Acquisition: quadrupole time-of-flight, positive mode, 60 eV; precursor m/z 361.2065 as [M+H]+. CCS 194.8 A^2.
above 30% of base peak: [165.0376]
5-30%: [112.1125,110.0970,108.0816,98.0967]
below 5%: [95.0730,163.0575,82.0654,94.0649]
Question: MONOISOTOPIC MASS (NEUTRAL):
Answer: 360.1984
Question: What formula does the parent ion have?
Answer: C19H29N4OS+
Question: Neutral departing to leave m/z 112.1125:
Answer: C12H15N3OS
Question: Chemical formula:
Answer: C19H28N4OS
Question: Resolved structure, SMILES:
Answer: c1(-c2nnc(CN(C)CC3CCCN(C)C3)o2)cc2c(s1)CCCC2
